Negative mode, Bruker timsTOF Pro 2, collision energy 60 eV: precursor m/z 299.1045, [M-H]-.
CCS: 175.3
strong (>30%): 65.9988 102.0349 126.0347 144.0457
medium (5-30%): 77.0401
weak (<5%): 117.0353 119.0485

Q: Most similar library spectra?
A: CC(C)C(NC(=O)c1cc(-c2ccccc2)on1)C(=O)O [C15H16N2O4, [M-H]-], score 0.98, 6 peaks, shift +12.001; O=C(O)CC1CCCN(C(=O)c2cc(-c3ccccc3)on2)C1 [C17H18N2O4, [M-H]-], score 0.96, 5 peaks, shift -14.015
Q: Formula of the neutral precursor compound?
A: C16H16N2O4
Q: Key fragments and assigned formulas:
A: 144.0457 C9H6NO-; 126.0347 C9H4N-; 65.9988 C3NO-
Q: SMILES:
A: c1ccccc1-c1cc(C(=O)N2CCCCC2C(=O)O)no1
